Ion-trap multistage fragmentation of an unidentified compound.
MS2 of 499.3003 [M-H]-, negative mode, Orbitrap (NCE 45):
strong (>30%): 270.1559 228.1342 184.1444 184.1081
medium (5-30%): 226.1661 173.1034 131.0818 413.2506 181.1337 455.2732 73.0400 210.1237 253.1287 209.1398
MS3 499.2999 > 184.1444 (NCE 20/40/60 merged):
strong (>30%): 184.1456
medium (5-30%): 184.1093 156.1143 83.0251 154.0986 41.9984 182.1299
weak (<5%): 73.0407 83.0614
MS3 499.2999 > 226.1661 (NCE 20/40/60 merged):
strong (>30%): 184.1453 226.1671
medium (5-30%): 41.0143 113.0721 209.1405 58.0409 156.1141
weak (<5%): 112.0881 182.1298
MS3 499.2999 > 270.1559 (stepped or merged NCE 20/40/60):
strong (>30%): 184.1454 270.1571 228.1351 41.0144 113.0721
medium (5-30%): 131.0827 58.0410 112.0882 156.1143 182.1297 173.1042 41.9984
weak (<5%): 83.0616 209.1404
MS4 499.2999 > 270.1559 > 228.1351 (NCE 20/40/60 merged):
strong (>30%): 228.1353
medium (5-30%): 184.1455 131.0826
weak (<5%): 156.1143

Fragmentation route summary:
C21H39N8O6- -(C12H21N5O5)-> C9H18N3O-
C21H39N8O6- -(C11H19N3O5)-> C10H20N5O-
C21H39N8O6- -(C10H19N3O3)-> C11H20N5O3- -(CH2N2)-> C10H18N3O3-
{"formula": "C21H40N8O6", "class": "Polypeptides", "smiles": "CC(O)C(N)C(=O)NC(CCCCN)C(=O)N1CCCC1C(=O)NC(CCCN=C(N)N)C(=O)O", "name": "Tuftsin"}
